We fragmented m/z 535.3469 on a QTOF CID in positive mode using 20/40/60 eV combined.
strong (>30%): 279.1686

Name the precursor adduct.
[2M+Na]+
What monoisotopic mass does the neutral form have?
256.1787
Write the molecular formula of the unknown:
C13H24N2O3
Q: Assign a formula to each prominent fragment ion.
279.1686 C13H24N2NaO3+
